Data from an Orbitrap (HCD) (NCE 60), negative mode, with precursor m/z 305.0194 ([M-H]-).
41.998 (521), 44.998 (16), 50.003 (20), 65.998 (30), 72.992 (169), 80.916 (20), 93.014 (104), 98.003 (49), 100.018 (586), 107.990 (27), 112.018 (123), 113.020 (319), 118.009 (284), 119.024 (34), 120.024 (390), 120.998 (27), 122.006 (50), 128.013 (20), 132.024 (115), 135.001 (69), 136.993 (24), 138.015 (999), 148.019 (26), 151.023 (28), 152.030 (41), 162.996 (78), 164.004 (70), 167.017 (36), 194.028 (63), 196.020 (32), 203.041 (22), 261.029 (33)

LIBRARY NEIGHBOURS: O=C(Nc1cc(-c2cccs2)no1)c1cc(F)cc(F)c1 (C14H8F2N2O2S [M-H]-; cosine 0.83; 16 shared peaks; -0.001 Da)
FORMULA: C14H8F2N2O2S
SMILES: c1(-c2ccsc2)cc(NC(=O)c2ccc(F)c(F)c2)on1
